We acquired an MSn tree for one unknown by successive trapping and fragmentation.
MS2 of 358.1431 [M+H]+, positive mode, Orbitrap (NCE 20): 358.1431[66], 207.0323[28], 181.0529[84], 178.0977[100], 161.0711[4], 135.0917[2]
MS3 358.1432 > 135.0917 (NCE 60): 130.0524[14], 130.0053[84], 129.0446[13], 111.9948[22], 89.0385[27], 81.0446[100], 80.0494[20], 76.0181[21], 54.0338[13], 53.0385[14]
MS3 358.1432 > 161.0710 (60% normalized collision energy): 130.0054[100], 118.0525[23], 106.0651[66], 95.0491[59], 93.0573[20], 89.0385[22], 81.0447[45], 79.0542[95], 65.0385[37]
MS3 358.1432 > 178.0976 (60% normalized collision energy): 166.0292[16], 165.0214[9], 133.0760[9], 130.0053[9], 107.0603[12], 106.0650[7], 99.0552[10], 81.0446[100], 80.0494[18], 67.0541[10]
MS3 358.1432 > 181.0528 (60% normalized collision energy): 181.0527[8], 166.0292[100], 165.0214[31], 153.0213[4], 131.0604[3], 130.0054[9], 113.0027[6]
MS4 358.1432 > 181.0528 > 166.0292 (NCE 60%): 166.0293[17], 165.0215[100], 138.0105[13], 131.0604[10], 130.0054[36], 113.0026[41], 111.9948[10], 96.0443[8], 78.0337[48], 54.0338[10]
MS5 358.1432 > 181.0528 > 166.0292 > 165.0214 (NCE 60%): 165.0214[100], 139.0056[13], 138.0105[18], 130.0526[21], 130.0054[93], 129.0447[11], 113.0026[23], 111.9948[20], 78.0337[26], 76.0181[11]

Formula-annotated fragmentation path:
C18H21ClN5O+ -(C10H10ClN3O)-> C8H11N2+
C18H21ClN5O+ -(C9H12ClN3)-> C9H9N2O+
C18H21ClN5O+ -(C9H9ClN2)-> C9H12N3O+
C18H21ClN5O+ -(C9H11N3O)-> C9H10ClN2+ -(CH3)-> C8H7ClN2+ -(H)-> C8H6ClN2+
- Neutral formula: C18H20ClN5O
- What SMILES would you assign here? CCc1nc2ccc(Cl)cn2c1C(=O)N1CCCC(c2ccn[nH]2)C1
